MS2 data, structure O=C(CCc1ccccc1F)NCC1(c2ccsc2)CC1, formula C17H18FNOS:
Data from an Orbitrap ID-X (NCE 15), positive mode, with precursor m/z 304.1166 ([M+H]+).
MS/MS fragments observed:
MZ <- c(123.0603, 137.0418, 151.0553, 154.0683, 168.0819, 304.1167)
y <- c(60, 96, 29, 999, 252, 226)
label <- c("C8H8F+", "C8H9S+", "C9H8FO+", "C8H12NS+", "C9H11FNO+", "C17H19FNOS+")
